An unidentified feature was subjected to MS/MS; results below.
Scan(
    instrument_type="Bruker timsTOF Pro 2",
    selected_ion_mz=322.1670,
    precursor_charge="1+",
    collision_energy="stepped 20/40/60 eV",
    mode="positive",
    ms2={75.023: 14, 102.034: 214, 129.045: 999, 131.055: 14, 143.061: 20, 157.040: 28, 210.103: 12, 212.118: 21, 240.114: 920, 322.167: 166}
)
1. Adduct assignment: [M+H]+
2. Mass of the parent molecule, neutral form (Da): 321.1590
3. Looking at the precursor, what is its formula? C18H20N5O+
4. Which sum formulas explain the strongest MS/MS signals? 240.114 C14H14N3O+, 129.045 C8H5N2+, 102.034 C7H4N+
5. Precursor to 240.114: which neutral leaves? C4H6N2
6. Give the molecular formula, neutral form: C18H19N5O
7. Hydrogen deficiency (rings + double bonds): 12
8. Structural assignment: Cc1cnn(CC2CCCN2C(=O)c2cnc3ccccc3n2)c1
9. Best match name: 2-{2-[(4-methyl-1H-pyrazol-1-yl)methyl]pyrrolidine-1-carbonyl}quinoxaline
